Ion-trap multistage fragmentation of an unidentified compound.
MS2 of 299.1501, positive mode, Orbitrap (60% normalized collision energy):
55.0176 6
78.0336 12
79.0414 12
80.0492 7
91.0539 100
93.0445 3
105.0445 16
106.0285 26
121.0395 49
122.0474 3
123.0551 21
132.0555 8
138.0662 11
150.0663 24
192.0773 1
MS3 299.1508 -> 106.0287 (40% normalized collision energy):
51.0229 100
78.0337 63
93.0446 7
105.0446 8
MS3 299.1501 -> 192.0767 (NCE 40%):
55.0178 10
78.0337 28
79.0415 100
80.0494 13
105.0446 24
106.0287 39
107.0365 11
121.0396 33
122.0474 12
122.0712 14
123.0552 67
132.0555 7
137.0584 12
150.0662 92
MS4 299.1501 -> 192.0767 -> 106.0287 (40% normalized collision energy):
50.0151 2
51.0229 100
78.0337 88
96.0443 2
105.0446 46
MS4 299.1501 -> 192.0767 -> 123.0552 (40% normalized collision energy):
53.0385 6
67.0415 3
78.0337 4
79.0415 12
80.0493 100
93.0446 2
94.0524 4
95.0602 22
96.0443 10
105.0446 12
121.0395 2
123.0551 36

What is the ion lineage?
C16H19N4O2+ -(C10H15N3O)-> C6H4NO+
C16H19N4O2+ -(C7H9N)-> C9H10N3O2+ -(C3H6N2O)-> C6H4NO+
C16H19N4O2+ -(C7H9N)-> C9H10N3O2+ -(C3H3NO)-> C6H7N2O+
1. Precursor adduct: [M+H]+
2. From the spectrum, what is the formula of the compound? C16H18N4O2
3. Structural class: Organoheterocyclic compounds > Pyridines and derivatives > Pyridinecarboxylic acids and derivatives
4. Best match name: Nialamide
5. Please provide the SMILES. n1ccc(C(=O)NNCCC(=O)NCc2ccccc2)cc1
